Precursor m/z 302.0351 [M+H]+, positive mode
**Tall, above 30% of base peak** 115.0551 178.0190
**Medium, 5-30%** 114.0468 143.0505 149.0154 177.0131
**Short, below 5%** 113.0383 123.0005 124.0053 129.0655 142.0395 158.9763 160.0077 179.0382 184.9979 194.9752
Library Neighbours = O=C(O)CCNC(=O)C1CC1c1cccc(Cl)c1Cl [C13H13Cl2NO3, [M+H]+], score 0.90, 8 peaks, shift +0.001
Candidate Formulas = C12H5ClFN7 (-0.3 ppm), C13H13Cl2NO3 (+1.9 ppm), C10H4FN9S (-5.4 ppm), C9H8F5N3OS (-10.0 ppm); 58 CHNOPSFCl formulas within 10 ppm
Formula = C13H13Cl2NO3
Fragments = 158.9763 C7H5Cl2+; 149.0154 C9H6Cl+; 143.0505 C10H7O+; 115.0551 C9H7+; 114.0468 C9H6+
Smiles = OC(=O)CCNC(=O)C1CC1c1ccc(Cl)cc1Cl
Instrument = Bruker timsTOF Pro 2
Collision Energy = 60 eV
Ccs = 166.4
